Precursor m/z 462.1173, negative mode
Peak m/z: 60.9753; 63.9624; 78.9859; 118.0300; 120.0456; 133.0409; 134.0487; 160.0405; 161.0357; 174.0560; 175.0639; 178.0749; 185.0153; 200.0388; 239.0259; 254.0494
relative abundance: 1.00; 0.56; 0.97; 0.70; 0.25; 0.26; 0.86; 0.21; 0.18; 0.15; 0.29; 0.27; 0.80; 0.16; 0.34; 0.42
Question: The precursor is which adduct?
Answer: [M-H]-
Question: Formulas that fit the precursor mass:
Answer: C19H25ClF2N3O4P (+1.4 ppm), C12H27FN7O5PS2 (+1.9 ppm), C21H25N3O5S2 (+2.2 ppm), C13H21F4N7O5S (-3.3 ppm), C21H25F4NO2S2 (-3.7 ppm); 151 CHNOPSFCl formulas within 5 ppm
Question: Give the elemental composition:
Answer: C21H25N3O5S2
Question: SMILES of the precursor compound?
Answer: COc1ccc(N(C(C)C(=O)NN=Cc2ccc(OC3CSC3)cc2)S(C)(=O)=O)cc1
Question: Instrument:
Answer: Orbitrap ID-X
Question: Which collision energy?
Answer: NCE 60%
